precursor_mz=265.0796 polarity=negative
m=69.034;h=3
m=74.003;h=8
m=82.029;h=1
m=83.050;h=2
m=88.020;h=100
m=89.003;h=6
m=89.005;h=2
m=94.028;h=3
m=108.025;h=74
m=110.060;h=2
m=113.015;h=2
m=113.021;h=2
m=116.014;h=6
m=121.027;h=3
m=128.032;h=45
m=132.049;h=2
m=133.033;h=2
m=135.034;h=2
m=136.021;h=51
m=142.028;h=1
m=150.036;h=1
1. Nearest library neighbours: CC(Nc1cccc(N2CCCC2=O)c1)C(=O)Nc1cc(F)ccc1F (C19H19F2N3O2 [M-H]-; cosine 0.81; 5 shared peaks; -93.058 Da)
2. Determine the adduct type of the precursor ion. [M-H]-
3. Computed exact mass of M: 266.0867
4. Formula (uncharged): C13H12F2N2O2
5. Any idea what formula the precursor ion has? C13H11F2N2O2-
6. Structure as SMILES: Cc1noc(C)c1CC(=O)Nc1cc(F)ccc1F
7. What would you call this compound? N-(2,5-difluorophenyl)-2-(3,5-dimethyl-1,2-oxazol-4-yl)acetamide
8. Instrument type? Bruker timsTOF Pro 2
9. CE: 60 eV
10. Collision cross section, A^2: 157.2
